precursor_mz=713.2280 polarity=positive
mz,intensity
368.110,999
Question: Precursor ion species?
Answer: [2M+Na]+
Question: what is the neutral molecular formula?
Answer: C16H18F3NO4
Question: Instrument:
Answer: Bruker timsTOF Pro 2
Question: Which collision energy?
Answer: 60 eV
Question: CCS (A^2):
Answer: 250.4
